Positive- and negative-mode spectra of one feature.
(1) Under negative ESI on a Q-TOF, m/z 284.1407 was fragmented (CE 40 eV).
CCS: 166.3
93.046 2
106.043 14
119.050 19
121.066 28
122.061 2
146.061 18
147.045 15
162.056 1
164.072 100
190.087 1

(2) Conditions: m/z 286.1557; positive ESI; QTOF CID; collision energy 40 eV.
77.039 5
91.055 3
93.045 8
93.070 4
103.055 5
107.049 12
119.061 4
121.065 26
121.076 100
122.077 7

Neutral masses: 285.1480 from 284.1407 as [M-H]-, 285.1484 from 286.1557 as [M+H]+.
formula	C16H19N3O2
fragments	from the [M-H]- precursor, 164.072 C9H10NO2-; 147.045 C9H7O2-; 146.061 C9H8NO-; 121.066 C8H9O-; 119.050 C8H7O-
smiles	n1ccnc(C)c1C(C)NC(=O)CCc1cccc(O)c1
